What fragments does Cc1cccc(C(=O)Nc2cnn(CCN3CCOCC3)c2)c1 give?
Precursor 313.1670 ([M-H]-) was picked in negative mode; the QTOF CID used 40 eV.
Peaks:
108.0206 100
146.0584 2
158.0606 12
172.0642 6
199.0750 88
200.0847 12
212.0817 40
313.1688 30
